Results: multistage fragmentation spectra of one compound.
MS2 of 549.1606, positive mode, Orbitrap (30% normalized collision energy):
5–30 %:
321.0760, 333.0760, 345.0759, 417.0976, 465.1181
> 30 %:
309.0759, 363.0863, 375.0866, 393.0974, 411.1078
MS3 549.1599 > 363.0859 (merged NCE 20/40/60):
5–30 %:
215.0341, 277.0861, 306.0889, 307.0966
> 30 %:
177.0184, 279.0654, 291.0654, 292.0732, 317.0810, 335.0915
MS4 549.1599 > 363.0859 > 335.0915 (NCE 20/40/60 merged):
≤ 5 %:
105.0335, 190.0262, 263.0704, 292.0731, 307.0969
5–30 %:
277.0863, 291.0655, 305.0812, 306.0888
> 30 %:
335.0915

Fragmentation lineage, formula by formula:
C26H29O13+ -(C5H14O7)-> C21H15O6+ -(CO)-> C20H15O5+
Q: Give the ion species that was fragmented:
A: [M+H]+
Q: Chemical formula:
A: C26H28O13
Q: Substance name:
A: Chrysin 6-C-glucoside 8-C-arabinoside
Q: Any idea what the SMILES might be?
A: O=c1cc(-c2ccccc2)oc2c(C3OCC(O)C(O)C3O)c(O)c(C3OC(CO)C(O)C(O)C3O)c(O)c12
Q: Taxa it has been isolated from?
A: Scutellaria baicalensis
